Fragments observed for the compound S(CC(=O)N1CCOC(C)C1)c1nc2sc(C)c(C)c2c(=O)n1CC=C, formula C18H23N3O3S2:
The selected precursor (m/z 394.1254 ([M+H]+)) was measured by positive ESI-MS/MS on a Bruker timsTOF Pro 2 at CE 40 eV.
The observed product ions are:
strong (>30%): 166.033 194.028 293.043
weak (<5%): 168.027 250.994 250.999 251.998 265.048
Collision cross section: 194.3
